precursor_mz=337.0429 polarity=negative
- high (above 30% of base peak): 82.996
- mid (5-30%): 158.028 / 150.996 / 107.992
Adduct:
[M-H]-
Deduce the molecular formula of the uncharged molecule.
C13H14N4O3S2
Assign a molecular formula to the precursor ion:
C13H13N4O3S2-
MS2 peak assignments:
158.028 C6H8NO2S-; 150.996 C6H3N2OS-; 82.996 C4H3S-
Structure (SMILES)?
N#CC1CCC(S(=O)(=O)NCc2noc(-c3cccs3)n2)C1
Exam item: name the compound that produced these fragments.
3-cyano-N-{[5-(thiophen-2-yl)-1,2,4-oxadiazol-3-yl]methyl}cyclopentane-1-sulfonamide
MS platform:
Bruker timsTOF Pro 2
Which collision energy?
60 eV
CCS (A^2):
184.4
